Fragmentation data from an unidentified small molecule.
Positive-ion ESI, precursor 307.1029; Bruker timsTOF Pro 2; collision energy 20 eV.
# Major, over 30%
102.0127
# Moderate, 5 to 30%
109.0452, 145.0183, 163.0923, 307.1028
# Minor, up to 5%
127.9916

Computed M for [M+H]+: 307.1029 - 1.0073 = 306.0956
Mass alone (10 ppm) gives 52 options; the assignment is C14H15FN4OS, error +1.8 ppm, RDBE 9.
Key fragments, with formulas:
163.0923 C11H12F+, loss of C3H4N4OS
145.0183 C3H5N4OS+, loss of C11H11F
109.0452 C7H6F+, loss of C7H10N4OS; fluorobenzyl
102.0127 C2H4N3S+, loss of C12H12FNO
Fragment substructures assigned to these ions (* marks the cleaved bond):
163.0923 *C(c1ccc(F)cc1)C1CCC1
145.0183 *NC(=O)Nc1nncs1
109.0452 *C(*)c1ccc(F)cc1
102.0127 *Nc1nncs1
Result: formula C14H15FN4OS, SMILES O=C(Nc1nncs1)NC(c1ccc(F)cc1)C1CCC1
